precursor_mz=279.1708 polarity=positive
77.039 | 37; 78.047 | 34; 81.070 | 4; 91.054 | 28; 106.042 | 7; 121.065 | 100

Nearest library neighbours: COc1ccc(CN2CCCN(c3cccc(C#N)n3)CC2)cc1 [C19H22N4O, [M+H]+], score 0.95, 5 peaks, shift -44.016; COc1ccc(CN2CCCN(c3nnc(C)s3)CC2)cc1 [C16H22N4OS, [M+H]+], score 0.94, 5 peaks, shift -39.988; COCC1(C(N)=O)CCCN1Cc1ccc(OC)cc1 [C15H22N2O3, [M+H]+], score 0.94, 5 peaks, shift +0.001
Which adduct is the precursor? [M+H]+
Q: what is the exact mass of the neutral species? 278.1630
Candidate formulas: C8H22N8OS (-0.7 ppm), C15H22N2O3 (+1.7 ppm), C12H23FN2O4 (-2.4 ppm), C10H23ClN6O (+4.8 ppm); 12 CHNOPSFCl formulas within 10 ppm
What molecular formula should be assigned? C15H22N2O3
What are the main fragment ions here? 121.065 C8H9O+; 106.042 C7H6O+; 91.054 C7H7+; 81.070 C6H9+; 78.047 C6H6+; 77.039 C6H5+
Any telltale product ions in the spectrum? 121.065 = methoxybenzyl, 91.054 = benzyl/tropylium, 77.039 = phenyl
Predicted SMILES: COc1ccc(CNC(=O)NCCC2CCCO2)cc1
MS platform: Bruker timsTOF Pro 2
Collision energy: 60 eV
Collision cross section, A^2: 166.3
